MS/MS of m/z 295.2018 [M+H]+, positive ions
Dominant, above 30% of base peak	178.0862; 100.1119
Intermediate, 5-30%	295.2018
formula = C16H26N2O3
rdbe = 5
class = Benzoic acids and derivatives
smiles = CCCOc1cc(N)ccc1C(=O)OCCN(CC)CC
name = Propoxycaine
instrument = Orbitrap ID-X
collision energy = 15% (normalized)
